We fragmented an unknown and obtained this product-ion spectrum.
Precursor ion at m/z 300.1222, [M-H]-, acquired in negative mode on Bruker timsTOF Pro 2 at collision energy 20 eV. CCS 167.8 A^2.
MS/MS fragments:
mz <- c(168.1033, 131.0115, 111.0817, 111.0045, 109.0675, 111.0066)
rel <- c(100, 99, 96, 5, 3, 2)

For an [M-H]- ion, the uncharged species has mass 300.1222 + 1.0073 = 301.1295 Da.
Taking C15H18F3NO2 from the 34 candidates at 10 ppm (+1.7 ppm error, RDBE 6).
Identify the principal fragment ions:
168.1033 C9H14NO2-, loss of C6H3F3
131.0115 C6H2F3-, loss of C9H15NO2
111.0817 C7H11O-, loss of C8H6F3NO
111.0045 C6HF2-, loss of C9H16FNO2
Matched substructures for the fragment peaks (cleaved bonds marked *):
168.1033 *C(=O)NCC1(C)CCCCC1O
131.0115 *c1c(F)cc(F)cc1F
111.0817 *C1(C)CCCCC1O
Hence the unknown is CC1(CNC(=O)c2c(F)cc(F)cc2F)CCCCC1O, corresponding to C15H18F3NO2.
